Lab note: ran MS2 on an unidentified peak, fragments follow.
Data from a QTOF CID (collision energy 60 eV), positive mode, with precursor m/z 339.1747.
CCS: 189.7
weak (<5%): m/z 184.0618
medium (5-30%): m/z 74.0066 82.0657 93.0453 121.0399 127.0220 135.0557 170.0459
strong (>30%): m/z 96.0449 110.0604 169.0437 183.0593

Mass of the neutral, [M+H]+ basis: 339.1747 - 1.0073 = 338.1674 Da
Formula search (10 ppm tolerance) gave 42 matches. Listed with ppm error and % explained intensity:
C17H26N2O3S +3.0 ppm, 97%
C11H27N6O2PS +6.0 ppm, 90%
C10H23FN8O2S +7.5 ppm, 93%
C12H24F2N6OS -7.7 ppm, 90%
C17H26N2O3S was retained as the molecular formula: +3.0 ppm, RDBE 6, best fragment agreement.
Peak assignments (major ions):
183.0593 C8H11N2OS+, loss of C9H16O2
169.0437 C7H9N2OS+, loss of C10H18O2
135.0557 C7H7N2O+, loss of C10H20O2S
121.0399 C6H5N2O+, loss of C11H22O2S
93.0453 C5H5N2+, loss of C12H22O3S
Which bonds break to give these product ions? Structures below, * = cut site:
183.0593 *CCc1c(C)nc(SC)[nH]c1=O
169.0437 *Cc1c(C)nc(SC)[nH]c1=O
135.0557 *CCc1c(C)nc(*)[nH]c1=O
121.0399 *Cc1c(C)nc(*)[nH]c1=O
So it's CSc1nc(C)c(CCC(=O)OC2CCCCCCC2)c(=O)[nH]1, which fits C17H26N2O3S.
